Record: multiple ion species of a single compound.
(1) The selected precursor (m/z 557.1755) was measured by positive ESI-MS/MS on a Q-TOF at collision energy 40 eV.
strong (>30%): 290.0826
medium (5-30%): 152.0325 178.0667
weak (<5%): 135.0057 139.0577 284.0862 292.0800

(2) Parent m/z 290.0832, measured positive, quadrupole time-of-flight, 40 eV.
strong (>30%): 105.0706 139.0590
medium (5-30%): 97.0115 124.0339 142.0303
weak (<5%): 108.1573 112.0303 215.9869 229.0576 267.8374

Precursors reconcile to 267.0931 from 557.1755 as [2M+Na]+; 267.0940 from 290.0832 as [M+Na]+.
Write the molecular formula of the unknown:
C13H17NO3S
Fragment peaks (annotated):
from the [2M+Na]+ precursor, 290.0826 C13H17NNaO3S+, 178.0667 C8H13NNaS+, 152.0325 C5H7NNaO3+, 139.0577 C8H11S+, 135.0057 C5H4NaO3+
Putative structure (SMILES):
Cc1cc(C(C)NC(=O)C2CC2C(=O)O)c(C)s1
